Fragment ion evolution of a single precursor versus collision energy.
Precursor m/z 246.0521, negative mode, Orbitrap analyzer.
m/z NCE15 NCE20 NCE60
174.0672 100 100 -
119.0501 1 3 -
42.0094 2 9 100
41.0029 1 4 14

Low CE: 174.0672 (C9H8N3O-) most intense. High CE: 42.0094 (N3-) most intense.
Which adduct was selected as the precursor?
[M-H]-
Interpreted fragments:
174.0672 C9H8N3O-; 42.0094 N3-; 41.0029 C2HO-
Give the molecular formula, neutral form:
C11H9N3O4
Structure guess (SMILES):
[N-]=[N+]=NCc1cccc(C(O)=CC(=O)C(=O)O)c1
Common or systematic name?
HIV-1 Integrase Inhibitor
